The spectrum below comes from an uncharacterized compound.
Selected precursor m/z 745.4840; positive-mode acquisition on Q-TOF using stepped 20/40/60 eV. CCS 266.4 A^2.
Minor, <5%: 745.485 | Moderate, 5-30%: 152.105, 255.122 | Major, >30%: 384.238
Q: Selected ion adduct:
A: [2M+Na]+
Q: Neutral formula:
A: C19H31N5O2
Q: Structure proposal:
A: CCc1cc(N2CCC(NC(=O)N3CCCC3C(C)(C)O)CC2)ncn1
